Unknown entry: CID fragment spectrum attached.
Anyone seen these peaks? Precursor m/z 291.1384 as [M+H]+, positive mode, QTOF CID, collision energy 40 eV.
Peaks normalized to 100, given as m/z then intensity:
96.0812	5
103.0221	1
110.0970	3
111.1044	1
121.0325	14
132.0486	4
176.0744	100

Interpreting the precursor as [M+H]+ gives M = 291.1384 - 1.0073, i.e. 290.1311 Da.
At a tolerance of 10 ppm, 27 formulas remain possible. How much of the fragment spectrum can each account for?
C13H18N6S -0.8 ppm, 6%
C10H16F2N6O2 +2.9 ppm, 17%
C12H22N2O4S +3.8 ppm, 21%
C10H19FN6OS -4.8 ppm, 11%
C7H20F2N6O2S -8.7 ppm, 15%
C12H22N2O4S accounts for the largest share of fragment intensity and is selected (+3.8 ppm, RDBE 3).
Product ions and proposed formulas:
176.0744 C7H14NO2S+, loss of C5H9NO2
132.0486 C5H10NOS+, loss of C7H13NO3
121.0325 C4H9O2S+, loss of C8H14N2O2
96.0812 C6H10N+, loss of C6H13NO4S
Fragment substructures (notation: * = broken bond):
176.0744 *CN1CCC(C)S(=O)(=O)CC1
Final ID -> CC1CCN(CC(=O)N2CCOCC2)CCS1(=O)=O | C12H22N2O4S
